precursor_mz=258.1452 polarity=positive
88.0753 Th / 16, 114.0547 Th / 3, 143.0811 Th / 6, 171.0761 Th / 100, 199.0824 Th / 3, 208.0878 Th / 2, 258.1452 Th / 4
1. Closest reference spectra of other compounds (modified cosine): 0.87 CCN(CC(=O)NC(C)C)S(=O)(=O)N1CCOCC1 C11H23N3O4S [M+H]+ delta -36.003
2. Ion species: [M+H]+
3. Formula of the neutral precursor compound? C11H19N3O4
4. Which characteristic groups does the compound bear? amide, urea, morpholine
5. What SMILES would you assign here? O=C(CNC(=O)N1CCOCC1)N1CCOCC1
6. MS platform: Orbitrap ID-X
7. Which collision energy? NCE 15%
